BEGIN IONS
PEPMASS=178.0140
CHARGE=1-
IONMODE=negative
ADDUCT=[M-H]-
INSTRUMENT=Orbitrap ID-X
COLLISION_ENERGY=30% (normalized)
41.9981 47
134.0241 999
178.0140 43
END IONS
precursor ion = C8H4NO4-
fragments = 134.0241 C7H4NO2-; 41.9981 CNO-
diagnostic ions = 41.9981 = cyanate
formula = C8H5NO4
rdbe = 7
smiles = O=C(O)c1cccc2[nH]c(=O)oc12
